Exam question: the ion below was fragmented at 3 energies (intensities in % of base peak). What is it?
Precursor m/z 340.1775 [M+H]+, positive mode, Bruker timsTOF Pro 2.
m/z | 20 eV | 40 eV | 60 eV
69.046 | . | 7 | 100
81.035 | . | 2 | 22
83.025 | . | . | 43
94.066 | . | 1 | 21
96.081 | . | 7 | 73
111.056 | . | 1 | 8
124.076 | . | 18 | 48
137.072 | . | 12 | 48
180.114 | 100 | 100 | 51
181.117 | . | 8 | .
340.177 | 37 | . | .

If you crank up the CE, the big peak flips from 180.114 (C9H14N3O+) to 69.046 (C3H5N2+).
- Product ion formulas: 180.114 C9H14N3O+; 137.072 C7H9N2O+; 124.076 C7H10NO+; 96.081 C6H10N+; 94.066 C6H8N+; 83.025 C3H3N2O+; 81.035 C5H5O+; 69.046 C3H5N2+
- Which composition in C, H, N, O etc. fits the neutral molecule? C18H21N5O2
- Resolved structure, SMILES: Cc1noc(C2CCCN(CCC(=O)Nc3ccccc3C#N)C2)n1
- Which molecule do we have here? N-(2-cyanophenyl)-3-[3-(3-methyl-1,2,4-oxadiazol-5-yl)piperidin-1-yl]propanamide
